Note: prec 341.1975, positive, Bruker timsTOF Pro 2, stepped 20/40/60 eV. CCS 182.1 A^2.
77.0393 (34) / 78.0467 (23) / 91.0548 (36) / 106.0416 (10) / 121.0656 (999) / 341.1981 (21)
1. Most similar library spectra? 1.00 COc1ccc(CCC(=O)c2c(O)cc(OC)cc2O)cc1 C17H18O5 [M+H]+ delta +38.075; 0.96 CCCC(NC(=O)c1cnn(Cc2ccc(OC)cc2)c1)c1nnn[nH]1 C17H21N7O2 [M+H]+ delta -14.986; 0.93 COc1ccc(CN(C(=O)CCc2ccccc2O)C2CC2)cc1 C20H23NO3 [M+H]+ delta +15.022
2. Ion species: [M+H]+
3. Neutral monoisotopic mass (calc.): 340.1899
4. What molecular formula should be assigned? C19H24N4O2
5. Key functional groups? amide, methoxy, tertiary amine, benzene ring
6. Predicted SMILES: c1nc(C(=O)N2CCCN(Cc3ccc(OC)cc3)CC2)cnc1C
